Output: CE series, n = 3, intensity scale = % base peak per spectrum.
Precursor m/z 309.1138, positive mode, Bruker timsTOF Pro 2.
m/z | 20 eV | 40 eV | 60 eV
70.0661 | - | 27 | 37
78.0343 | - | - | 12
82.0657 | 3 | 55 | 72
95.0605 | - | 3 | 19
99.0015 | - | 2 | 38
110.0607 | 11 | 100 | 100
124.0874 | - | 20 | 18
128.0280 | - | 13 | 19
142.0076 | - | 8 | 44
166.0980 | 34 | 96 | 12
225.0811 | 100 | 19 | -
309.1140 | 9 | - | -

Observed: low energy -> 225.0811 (C9H13N4OS+) base peak; high energy -> 110.0607 (C6H8NO+) base peak.
Q: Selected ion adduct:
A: [M+H]+
Q: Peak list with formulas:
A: 225.0811 C9H13N4OS+; 166.0980 C8H12N3O+; 142.0076 C4H4N3OS+; 128.0280 C4H6N3S+; 124.0874 C6H10N3+; 110.0607 C6H8NO+; 99.0015 C3H3N2S+; 95.0605 C5H7N2+
Q: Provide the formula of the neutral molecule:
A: C12H16N6O2S
Q: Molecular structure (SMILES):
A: Cc1nc(C2CCCN2CC(=O)Nc2nnc(C)s2)no1
Q: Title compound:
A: 2-[2-(5-methyl-1,2,4-oxadiazol-3-yl)pyrrolidin-1-yl]-N-(5-methyl-1,3,4-thiadiazol-2-yl)acetamide
